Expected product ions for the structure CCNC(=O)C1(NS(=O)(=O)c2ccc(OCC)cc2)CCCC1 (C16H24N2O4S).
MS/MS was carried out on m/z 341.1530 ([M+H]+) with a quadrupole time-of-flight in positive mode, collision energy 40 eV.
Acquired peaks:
strong (>30%): 84.081 121.066 185.027
medium (5-30%): 72.045 77.039 91.055 95.050 109.029 137.061 140.108 141.001 149.071 164.107
Ion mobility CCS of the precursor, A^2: 180.7
